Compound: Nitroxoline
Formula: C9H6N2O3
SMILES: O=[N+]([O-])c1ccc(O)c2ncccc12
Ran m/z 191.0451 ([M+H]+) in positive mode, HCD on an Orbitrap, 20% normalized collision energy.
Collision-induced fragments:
data = [(93.057, 31), (145.052, 338), (148.040, 44), (161.047, 35), (191.046, 999)]
